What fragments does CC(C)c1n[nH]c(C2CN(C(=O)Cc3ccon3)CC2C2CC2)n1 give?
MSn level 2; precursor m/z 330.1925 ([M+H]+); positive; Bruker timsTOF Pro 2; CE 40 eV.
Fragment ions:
82.029 6
110.024 14
110.097 13
112.087 17
126.103 4
138.103 11
150.103 15
162.104 4
164.118 3
178.135 10
190.134 7
192.150 100
204.151 11
221.177 60
